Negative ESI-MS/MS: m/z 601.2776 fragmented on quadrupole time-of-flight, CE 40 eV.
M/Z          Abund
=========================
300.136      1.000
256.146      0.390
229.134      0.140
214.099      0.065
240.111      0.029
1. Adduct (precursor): [2M-H]-
2. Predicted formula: C16H19N3O3
3. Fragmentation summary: 300.136 C16H18N3O3-, 256.146 C15H18N3O-, 214.099 C12H12N3O-
4. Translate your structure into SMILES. n1cc(NC(=O)c2cc(C)cc(C)c2)cn1C(C)(C)C(=O)O
5. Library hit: 2-[4-(3,5-dimethylbenzamido)-1H-pyrazol-1-yl]-2-methylpropanoic acid
